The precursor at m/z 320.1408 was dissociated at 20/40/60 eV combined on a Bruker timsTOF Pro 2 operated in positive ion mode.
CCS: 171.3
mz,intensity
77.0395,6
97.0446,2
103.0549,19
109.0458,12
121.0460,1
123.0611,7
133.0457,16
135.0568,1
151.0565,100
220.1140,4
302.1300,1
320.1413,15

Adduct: [M+H]+. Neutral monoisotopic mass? 319.1332. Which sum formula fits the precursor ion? C16H19FN3O3+. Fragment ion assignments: 220.1140 C13H15FNO+, 151.0565 C9H8FO+, 133.0457 C9H6F+, 123.0611 C8H8F+, 109.0458 C7H6F+. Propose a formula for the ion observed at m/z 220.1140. C13H15FNO+. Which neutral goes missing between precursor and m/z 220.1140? C3H4N2O2. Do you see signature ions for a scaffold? 109.0458 = fluorobenzyl. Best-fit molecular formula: C16H18FN3O3. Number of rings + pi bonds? 9. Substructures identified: amide, benzene ring, pyrazole, aryl fluoride. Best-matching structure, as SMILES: CCc1ccc(F)cc1C(=O)NC1COCC1Oc1cn[nH]c1.
